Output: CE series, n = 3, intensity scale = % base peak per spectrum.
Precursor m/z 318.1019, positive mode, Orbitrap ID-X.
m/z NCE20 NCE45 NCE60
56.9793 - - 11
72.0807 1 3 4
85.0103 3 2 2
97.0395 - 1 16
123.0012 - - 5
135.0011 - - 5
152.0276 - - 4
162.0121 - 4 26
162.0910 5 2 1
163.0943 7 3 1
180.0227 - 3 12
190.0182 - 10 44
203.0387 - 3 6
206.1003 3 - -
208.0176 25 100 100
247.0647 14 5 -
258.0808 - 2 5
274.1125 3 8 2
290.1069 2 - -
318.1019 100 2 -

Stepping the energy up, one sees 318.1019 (C14H16N5O2S+) lose its lead to 208.0176 (C8H6N3O2S+).
What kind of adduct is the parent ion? [M+H]+. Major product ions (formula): 247.0647 C11H11N4OS+, 208.0176 C8H6N3O2S+, 180.0227 C7H6N3OS+, 162.0121 C7H4N3S+, 97.0395 C4H5N2O+. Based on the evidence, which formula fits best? C14H15N5O2S. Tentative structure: CC1CN(C(=O)c2csc(-c3ncccn3)n2)CC(=O)N1C.
